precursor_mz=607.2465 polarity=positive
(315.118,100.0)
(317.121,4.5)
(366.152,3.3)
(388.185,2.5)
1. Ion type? [2M+Na]+
2. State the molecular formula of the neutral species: C12H16N6O3
3. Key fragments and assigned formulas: 315.118 C12H16N6NaO3+
4. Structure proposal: Cn1cc(OC2COCC2NC(=O)c2cnn(C)n2)cn1
5. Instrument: Bruker timsTOF Pro 2
6. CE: 20 eV
7. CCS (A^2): 226.3
